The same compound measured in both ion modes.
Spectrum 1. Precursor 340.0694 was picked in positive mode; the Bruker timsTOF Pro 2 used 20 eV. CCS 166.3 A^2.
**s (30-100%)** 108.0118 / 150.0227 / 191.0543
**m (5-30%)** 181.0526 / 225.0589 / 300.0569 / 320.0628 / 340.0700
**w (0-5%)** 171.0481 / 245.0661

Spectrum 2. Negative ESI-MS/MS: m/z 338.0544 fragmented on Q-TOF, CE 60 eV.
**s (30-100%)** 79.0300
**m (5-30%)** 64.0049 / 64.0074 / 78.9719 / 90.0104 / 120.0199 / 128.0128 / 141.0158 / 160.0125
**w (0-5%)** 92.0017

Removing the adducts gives 339.0621 from 340.0694 as [M+H]+, 339.0617 from 338.0544 as [M-H]-.
{"formula": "C10H12F3N5O3S", "fragments": "from the [M+H]+ precursor, 320.0628 C10H12F2N5O3S+; 300.0569 C10H11FN5O3S+; 191.0543 C6H6F3N4+", "name": "N-(2-{3-[1-methyl-3-(trifluoromethyl)-1H-pyrazol-4-yl]-1,2,4-oxadiazol-5-yl}ethyl)methanesulfonamide", "smiles": "Cn1cc(-c2noc(CCNS(C)(=O)=O)n2)c(C(F)(F)F)n1"}
